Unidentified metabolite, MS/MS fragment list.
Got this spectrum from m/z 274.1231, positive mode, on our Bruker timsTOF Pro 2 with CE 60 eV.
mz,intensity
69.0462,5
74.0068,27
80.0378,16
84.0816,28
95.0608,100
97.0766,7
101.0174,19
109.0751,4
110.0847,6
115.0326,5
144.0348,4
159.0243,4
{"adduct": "[M+H]+", "neutral_mass": "273.1147", "precursor_ion": "C11H20N3O3S+", "fragments": "95.0608 C5H7N2+, 84.0816 C5H10N+, 74.0068 C2H4NS+", "formula": "C11H19N3O3S", "rdbe": "4", "groups": "sulfonamide, morpholine, imidazole", "smiles": "Cc1nc(S(=O)(=O)N2CCOCC2(C)C)cn1C", "name": "4-[(1,2-dimethyl-1H-imidazol-4-yl)sulfonyl]-3,3-dimethylmorpholine"}
